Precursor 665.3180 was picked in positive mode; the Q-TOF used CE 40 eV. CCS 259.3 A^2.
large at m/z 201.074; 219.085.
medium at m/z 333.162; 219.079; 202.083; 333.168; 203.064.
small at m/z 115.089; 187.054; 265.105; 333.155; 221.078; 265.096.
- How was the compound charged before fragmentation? [2M+H]+
- Which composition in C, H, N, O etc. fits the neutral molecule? C18H24N2O2S
- What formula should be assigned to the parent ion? C36H49N4O4S2+
- Main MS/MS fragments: 219.085 C13H15OS+, 203.064 C11H11N2S+, 201.074 C13H13S+
- Putative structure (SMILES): Cc1ccc(SC2CCCC2)c(C(=O)N2CCNC(=O)CC2)c1
